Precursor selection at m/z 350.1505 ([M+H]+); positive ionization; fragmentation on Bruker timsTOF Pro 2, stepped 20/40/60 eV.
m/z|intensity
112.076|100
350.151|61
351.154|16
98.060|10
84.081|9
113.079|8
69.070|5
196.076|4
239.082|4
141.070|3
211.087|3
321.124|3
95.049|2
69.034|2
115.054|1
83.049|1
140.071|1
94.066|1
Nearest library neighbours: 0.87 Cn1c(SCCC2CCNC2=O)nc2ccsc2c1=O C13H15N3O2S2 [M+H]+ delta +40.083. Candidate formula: C20H19N3O3. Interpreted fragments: 112.076 C6H10NO+, 98.060 C5H8NO+, 84.081 C5H10N+. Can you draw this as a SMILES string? CC1(c2nc(-c3cccc(Oc4ccccc4)c3)no2)CCC(=O)NC1.
